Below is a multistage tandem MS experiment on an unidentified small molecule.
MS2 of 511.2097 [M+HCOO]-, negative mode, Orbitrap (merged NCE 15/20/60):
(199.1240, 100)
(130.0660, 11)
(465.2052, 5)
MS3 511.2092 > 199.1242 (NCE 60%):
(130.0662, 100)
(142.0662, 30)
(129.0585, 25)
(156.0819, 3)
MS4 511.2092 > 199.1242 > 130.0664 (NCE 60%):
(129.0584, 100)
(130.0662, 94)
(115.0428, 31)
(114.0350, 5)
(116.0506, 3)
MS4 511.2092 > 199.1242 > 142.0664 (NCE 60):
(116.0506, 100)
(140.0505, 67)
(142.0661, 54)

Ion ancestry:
C28H27N6O4- -(C15H12N4O4)-> C13H15N2- -(C4H7N)-> C9H8N-
C28H27N6O4- -(C15H12N4O4)-> C13H15N2- -(C3H7N)-> C10H8N-
1. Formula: C27H26N6O2
2. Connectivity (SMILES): O=C(Nc1cccc(Cn2nc3ccccn3c2=O)c1)N1CCCC(c2cc3ccccc3[nH]2)C1
